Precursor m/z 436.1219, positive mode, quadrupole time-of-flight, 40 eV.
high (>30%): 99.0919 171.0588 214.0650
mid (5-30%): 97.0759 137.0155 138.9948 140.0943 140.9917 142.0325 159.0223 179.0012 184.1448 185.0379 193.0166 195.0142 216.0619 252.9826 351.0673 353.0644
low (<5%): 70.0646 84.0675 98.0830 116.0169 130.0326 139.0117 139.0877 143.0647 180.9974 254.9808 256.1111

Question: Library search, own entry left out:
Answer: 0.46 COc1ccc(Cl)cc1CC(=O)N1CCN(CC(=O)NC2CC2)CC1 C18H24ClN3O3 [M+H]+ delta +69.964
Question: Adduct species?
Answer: [M+H]+
Question: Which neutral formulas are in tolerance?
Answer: C16H22F5NO5S (+1.7 ppm), C19H22ClN5O3S (+3.3 ppm), C12H22F5NO10 (-4.1 ppm), C30H14FN3 (-5.9 ppm); 240 CHNOPSFCl formulas within 10 ppm
Question: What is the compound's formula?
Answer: C19H22ClN5O3S
Question: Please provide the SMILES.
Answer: C(C(=O)NC1CC1)N1CCN(C(=O)CSc2nnc(-c3ccccc3Cl)o2)CC1
Question: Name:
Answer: 2-[4-(2-{[5-(2-chlorophenyl)-1,3,4-oxadiazol-2-yl]sulfanyl}acetyl)piperazin-1-yl]-N-cyclopropylacetamide
